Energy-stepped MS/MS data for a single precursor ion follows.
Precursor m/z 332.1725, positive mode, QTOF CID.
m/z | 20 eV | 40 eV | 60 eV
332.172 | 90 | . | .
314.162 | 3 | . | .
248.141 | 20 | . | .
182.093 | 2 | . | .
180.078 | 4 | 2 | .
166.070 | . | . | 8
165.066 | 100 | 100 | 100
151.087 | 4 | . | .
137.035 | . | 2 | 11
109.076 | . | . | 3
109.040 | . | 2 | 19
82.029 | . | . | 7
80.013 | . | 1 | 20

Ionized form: [M+H]+
Which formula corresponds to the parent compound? C16H21N5O3
Identify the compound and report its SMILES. C1CCC(NC(=O)c2nn3c(c2C)OCCC3)C1Oc1cn[nH]c1
